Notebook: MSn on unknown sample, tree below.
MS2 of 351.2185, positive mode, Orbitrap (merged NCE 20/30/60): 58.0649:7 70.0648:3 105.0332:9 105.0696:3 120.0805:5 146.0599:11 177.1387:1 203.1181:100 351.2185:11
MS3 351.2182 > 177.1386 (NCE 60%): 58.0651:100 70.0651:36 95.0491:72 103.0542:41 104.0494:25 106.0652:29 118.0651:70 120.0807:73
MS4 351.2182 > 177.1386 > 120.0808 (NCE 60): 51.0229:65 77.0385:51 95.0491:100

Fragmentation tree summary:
C21H27N4O+ -(C10H10N2O)-> C11H17N2+ -(C3H7N)-> C8H10N+
adduct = [M+H]+
formula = C21H26N4O
smiles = CN1CCN(c2ccc(C(=O)Nc3ccc(C4CC4N)cc3)cc2)CC1
